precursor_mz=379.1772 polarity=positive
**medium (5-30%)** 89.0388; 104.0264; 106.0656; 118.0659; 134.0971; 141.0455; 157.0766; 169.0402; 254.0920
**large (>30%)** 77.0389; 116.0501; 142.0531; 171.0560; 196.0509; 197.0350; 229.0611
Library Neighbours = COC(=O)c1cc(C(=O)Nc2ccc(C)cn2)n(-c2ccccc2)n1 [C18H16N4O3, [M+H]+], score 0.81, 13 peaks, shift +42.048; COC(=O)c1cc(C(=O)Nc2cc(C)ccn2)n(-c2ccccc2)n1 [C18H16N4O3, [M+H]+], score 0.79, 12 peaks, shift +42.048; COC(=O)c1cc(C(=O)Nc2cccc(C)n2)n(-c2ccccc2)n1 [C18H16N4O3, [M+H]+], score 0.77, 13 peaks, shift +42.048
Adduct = [M+H]+
Formula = C21H22N4O3
Diagnostic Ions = 77.0389 = phenyl
Groups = ester, amide, methoxy, aniline nitrogen, benzene ring, pyrazole
Smiles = COC(=O)c1cc(C(=O)NC(C)CNc2ccccc2)n(-c2ccccc2)n1
Instrument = Bruker timsTOF Pro 2
Collision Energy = 60 eV
Ccs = 198.8
